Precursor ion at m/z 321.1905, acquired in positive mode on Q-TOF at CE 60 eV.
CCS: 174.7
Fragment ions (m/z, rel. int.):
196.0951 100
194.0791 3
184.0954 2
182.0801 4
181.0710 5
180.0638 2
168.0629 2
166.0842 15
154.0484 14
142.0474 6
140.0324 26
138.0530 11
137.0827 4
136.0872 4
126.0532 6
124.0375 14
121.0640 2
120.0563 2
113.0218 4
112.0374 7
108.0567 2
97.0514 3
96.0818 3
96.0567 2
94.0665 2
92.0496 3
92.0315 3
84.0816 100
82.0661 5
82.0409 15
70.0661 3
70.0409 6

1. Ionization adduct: [M+H]+
2. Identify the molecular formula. C14H23F3N4O
3. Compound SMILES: CC1(C)CN(Cc2ncnn2C(C)(C)C)CC(C(F)(F)F)O1
